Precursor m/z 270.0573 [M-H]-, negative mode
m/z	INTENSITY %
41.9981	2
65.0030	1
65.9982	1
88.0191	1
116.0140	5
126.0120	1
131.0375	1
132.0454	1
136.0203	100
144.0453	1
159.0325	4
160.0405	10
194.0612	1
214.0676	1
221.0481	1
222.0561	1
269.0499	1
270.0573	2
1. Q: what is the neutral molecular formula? C15H10FNO3
2. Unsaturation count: 11
3. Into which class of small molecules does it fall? Azoles / Oxazoles
4. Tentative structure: C=Cc1cc(O)cc2nc(-c3ccc(O)c(F)c3)oc12
5. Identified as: Prinaberel
6. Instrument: Orbitrap ID-X
7. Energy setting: NCE 60
